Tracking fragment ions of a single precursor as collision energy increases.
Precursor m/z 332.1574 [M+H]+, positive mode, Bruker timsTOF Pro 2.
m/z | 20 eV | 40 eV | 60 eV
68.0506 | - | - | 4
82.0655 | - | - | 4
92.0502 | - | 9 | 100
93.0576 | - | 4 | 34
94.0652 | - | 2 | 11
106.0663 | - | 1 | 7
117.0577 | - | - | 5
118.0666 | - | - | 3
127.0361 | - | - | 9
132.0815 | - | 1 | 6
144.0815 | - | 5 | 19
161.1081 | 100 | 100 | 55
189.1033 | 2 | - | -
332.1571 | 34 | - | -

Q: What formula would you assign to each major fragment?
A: 94.0652 C6H8N+, 93.0576 C6H7N+
Q: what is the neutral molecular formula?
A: C18H19F2N3O
Q: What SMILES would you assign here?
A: O=C(NCc1cc(F)ccc1F)C1CCCN1Cc1ccccn1
